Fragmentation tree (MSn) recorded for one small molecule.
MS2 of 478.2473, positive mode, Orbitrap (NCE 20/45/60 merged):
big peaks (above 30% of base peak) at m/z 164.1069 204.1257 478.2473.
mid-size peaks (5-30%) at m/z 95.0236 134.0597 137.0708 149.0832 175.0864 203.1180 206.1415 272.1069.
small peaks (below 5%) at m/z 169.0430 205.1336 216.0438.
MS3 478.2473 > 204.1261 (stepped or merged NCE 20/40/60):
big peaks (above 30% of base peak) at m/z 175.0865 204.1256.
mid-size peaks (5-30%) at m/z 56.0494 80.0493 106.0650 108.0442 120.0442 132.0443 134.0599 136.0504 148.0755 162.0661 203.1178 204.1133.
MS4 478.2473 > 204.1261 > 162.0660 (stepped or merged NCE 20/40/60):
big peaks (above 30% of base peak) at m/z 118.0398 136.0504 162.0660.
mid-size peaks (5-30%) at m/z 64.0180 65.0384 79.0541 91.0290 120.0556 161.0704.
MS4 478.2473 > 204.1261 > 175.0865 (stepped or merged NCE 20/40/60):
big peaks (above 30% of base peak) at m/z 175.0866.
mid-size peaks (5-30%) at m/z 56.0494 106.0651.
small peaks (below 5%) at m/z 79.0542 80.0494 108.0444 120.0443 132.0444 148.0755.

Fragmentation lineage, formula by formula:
C23H36N5O4S+ -(C11H20N3O3S)-> C12H16N2O+ -(C2H5)-> C10H11N2O+
Which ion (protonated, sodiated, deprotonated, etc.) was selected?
[M+H]+
Assigned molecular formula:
C23H35N5O4S
Putative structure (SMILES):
CCCCNC(=O)c1cn(CCC)nc1S(=O)(=O)N1CCN(c2ccccc2OCC)CC1
